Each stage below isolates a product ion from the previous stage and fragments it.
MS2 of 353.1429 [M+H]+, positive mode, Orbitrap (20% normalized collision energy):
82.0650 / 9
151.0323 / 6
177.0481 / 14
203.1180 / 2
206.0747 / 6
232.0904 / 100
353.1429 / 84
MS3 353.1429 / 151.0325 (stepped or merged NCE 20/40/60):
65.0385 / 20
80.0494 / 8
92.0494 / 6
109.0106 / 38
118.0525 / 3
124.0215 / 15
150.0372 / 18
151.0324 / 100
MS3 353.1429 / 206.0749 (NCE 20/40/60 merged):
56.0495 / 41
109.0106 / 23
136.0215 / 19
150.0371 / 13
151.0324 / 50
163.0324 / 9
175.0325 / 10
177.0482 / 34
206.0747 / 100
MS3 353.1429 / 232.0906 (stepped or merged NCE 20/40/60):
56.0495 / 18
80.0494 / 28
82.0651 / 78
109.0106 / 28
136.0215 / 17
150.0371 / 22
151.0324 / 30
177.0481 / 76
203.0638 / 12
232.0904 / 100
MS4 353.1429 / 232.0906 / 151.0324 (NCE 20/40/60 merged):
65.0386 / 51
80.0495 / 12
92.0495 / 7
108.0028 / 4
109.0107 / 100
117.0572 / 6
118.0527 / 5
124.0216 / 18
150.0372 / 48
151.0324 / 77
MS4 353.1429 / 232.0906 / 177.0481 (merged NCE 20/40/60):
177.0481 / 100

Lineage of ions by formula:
C19H21N4OS+, minus C12H14N2O gives C7H7N2S+
C19H21N4OS+, minus C9H9NO gives C10H12N3S+
C19H21N4OS+, minus C7H7NO gives C12H14N3S+, minus C5H7N gives C7H7N2S+
C19H21N4OS+, minus C7H7NO gives C12H14N3S+, minus C3H5N gives C9H9N2S+
{"formula": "C19H20N4OS", "smiles": "O=C(CN1CCN(c2nc3ccccc3s2)CC1)Nc1ccccc1"}
